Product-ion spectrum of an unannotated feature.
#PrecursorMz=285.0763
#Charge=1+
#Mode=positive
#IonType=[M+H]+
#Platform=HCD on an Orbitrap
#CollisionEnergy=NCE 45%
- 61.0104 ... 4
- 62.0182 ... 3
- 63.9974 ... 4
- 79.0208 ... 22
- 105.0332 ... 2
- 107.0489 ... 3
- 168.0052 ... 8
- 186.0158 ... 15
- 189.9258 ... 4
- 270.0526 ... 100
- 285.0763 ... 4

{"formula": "C16H12O5", "np_class": "Shikimates and Phenylpropanoids / Flavonoids / Flavones", "name": "Oroxylin A", "smiles": "COc1c(O)cc2oc(-c3ccccc3)cc(=O)c2c1O"}
